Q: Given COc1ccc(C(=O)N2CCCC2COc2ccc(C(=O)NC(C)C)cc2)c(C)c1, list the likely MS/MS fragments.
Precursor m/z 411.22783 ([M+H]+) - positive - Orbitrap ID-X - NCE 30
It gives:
326.13290 [13%], 232.13339 [100%], 149.05934 [13%]
